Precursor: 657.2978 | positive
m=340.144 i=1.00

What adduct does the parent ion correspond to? [2M+Na]+
Mass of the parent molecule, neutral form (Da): 317.1540
Candidate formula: C17H20FN3O2
Give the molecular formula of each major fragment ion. 340.144 C17H20FN3NaO2+
Which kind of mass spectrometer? Bruker timsTOF Pro 2
Energy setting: 40 eV
Collision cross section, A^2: 259.2
